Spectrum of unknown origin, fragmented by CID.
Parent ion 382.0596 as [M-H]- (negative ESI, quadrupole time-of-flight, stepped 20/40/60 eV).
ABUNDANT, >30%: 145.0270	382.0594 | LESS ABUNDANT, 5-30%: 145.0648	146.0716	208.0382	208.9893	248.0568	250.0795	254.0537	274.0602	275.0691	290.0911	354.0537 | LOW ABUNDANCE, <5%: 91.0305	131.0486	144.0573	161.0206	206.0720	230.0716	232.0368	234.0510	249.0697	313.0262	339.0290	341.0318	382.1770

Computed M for [M-H]-: 382.0596 + 1.0073 = 383.0669
Accurate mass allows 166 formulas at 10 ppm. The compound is C15H12F3N5O2S (+1.3 ppm, 11 rings plus double bonds).
Top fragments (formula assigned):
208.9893 C7H4F3O2S-, loss of C8H7N5
145.0270 C7H4F3-, loss of C8H7N5O2S
Observed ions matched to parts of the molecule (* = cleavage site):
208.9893 *S(=O)(=O)c1ccccc1C(F)(F)F
145.0270 *c1ccccc1C(F)(F)F
Answer: C15H12F3N5O2S, O=S(=O)(Nc1cccc(-n2nnnc2C)c1)c1ccccc1C(F)(F)F
